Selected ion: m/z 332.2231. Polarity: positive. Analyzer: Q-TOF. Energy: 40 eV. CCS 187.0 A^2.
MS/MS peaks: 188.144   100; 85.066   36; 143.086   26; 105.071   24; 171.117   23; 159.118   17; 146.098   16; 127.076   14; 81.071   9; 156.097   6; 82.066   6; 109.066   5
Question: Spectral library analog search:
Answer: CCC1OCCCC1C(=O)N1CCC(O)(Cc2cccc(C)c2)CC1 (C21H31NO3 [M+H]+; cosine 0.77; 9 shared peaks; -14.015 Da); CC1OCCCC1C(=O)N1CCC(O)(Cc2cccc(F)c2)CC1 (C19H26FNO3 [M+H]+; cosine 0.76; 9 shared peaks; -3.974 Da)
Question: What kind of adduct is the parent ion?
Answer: [M+H]+
Question: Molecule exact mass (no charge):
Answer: 331.2147
Question: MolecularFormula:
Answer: C20H29NO3
Question: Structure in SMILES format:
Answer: Cc1ccc(CC2(O)CCN(C(=O)CC3CCCCO3)CC2)cc1
